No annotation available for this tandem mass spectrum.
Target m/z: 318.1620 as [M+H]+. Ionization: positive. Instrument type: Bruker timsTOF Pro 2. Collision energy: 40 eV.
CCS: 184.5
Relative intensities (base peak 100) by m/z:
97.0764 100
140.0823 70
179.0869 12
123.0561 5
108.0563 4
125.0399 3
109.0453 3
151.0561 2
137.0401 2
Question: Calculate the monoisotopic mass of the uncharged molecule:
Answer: 317.1540
Question: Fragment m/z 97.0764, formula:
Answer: C5H9N2+
Question: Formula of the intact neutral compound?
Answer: C17H20FN3O2
Question: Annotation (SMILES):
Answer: Cc1cc(C(=O)NC2CC(C)(C)Oc3cc(F)ccc32)n(C)n1
